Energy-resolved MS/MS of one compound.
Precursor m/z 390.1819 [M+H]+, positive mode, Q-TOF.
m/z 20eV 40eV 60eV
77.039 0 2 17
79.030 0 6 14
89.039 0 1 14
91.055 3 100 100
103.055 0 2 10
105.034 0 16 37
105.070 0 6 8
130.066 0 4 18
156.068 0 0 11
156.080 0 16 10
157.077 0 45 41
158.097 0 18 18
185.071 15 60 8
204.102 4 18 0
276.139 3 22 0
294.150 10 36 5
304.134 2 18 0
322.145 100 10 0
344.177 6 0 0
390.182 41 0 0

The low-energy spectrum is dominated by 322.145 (C20H20NO3+), the high-energy spectrum by 91.055 (C7H7+).
1. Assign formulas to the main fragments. 322.145 C20H20NO3+; 304.134 C20H18NO2+; 294.150 C19H20NO2+; 276.139 C19H18NO+; 204.102 C12H14NO2+; 185.071 C11H9N2O+; 158.097 C11H12N+; 157.077 C10H9N2+
2. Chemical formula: C23H23N3O3
3. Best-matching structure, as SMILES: O=C(c1ccc(Cn2cccn2)cc1)N1CCC(C(=O)O)(c2ccccc2)CC1
